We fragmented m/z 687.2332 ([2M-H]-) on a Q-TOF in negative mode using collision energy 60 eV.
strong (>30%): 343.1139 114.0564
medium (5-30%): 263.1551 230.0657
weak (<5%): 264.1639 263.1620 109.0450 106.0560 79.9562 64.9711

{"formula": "C15H21FN2O4S", "groups": "carboxylic acid; sulfonamide; benzene ring; pyrrolidine; aryl fluoride", "smiles": "C(c1ccc(F)cc1)C(CC)NS(=O)(=O)N1CCCC1C(=O)O"}
